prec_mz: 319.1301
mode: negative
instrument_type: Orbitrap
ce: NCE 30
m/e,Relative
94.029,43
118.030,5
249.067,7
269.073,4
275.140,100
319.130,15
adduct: [M-H]-
formula: C16H20N2O5
neutral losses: CO2 (carbon dioxide) to 275.140
smiles: O=C(O)C1CCCN(C(=O)c2ccnc(OC3CCOC3)c2)C1
